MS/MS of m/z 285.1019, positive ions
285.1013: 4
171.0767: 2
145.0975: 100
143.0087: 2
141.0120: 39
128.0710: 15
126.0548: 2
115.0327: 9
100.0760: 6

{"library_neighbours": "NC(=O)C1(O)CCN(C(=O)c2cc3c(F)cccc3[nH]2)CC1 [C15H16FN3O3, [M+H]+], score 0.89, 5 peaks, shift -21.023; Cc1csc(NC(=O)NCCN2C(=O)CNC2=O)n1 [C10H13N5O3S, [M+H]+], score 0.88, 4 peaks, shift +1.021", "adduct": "[M+H]+", "formula": "C11H16N4O3S", "fragments": "145.0975 C6H13N2O2+, 141.0120 C5H5N2OS+, 128.0710 C6H10NO2+, 115.0327 C4H7N2S+, 100.0760 C5H10NO+", "smiles": "Cc1csc(NC(=O)NCC2CCC(C(N)=O)O2)n1", "instrument": "Bruker timsTOF Pro 2", "collision_energy": "20 eV", "ccs": "158.7"}
